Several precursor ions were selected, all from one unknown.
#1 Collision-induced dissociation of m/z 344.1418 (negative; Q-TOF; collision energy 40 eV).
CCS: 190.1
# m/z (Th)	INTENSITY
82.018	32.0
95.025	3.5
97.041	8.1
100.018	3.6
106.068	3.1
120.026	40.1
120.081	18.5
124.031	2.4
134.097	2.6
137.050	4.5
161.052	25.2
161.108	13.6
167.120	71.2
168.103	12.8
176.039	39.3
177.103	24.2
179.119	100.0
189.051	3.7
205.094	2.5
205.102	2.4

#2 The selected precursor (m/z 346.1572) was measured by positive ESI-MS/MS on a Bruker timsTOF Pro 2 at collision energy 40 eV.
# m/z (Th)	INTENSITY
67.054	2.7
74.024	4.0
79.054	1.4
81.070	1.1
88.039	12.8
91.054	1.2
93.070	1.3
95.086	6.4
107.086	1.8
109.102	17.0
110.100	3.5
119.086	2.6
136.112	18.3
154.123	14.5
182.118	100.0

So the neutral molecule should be 345.1491 from 344.1418 as [M-H]-; 345.1499 from 346.1572 as [M+H]+.
Which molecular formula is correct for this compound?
C18H20FN3O3
What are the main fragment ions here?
from the [M-H]- precursor, 177.103 C10H13N2O-; 176.039 C9H5FN2O-; 161.052 C9H6FN2-; 120.081 C8H10N-; 82.018 C3H2N2O-
Structure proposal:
O=C(O)C1CC2CCCCC2N1Cc1nc(-c2ccc(F)cc2)no1
Can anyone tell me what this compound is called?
1-{[3-(4-fluorophenyl)-1,2,4-oxadiazol-5-yl]methyl}-octahydro-1H-indole-2-carboxylic acid
